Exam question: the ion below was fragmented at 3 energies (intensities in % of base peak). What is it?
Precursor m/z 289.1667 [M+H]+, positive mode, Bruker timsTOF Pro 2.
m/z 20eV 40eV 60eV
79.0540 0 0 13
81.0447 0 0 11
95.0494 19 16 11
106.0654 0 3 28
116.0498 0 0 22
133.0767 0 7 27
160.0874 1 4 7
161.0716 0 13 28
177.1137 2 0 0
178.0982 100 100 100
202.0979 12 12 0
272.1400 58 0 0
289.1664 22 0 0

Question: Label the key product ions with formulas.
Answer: 272.1400 C15H18N3O2+; 202.0979 C11H12N3O+; 178.0982 C9H12N3O+; 161.0716 C9H9N2O+; 133.0767 C8H9N2+; 116.0498 C8H6N+; 106.0654 C7H8N+; 95.0494 C6H7O+
Question: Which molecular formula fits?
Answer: C15H20N4O2
Question: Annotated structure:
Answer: CC(C)C#CC(=O)N1CCCCC1c1[nH]ncc1C(N)=O
